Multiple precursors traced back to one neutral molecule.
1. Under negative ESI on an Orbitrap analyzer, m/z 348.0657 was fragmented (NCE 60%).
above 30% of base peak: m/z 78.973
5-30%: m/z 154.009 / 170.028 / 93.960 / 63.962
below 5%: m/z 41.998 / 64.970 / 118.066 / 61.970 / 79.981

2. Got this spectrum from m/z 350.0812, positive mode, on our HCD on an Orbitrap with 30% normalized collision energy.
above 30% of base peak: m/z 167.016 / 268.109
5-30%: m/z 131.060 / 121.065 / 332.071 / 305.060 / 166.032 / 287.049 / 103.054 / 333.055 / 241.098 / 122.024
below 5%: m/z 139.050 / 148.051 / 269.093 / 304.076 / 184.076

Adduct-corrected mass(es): 349.0730 from 348.0657 as [M-H]-, 349.0739 from 350.0812 as [M+H]+.
Write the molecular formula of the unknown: C15H15N3O5S
Note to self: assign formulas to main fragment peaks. from the [M-H]- precursor, 170.028 C7H8NO2S-; 154.009 C7H6O2S-; 78.973 HNO2S-; 63.962 O2S-; 41.998 CNO-
Report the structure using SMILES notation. NS(=O)(=O)c1ccc(CCNC(=O)c2ccnc(C(=O)O)c2)cc1
